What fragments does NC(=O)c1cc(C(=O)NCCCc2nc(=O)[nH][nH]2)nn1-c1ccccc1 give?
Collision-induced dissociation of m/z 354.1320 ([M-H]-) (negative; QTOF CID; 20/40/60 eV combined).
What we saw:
mz = 92.0498 116.0502 124.0511 143.0614 186.0668 311.1264 354.1320
height = 93 31 21 273 44 999 665
ann = - - [C5H6N3O-] [C9H7N2-] [C10H8N3O-] [C15H15N6O2-] [C16H16N7O3-]
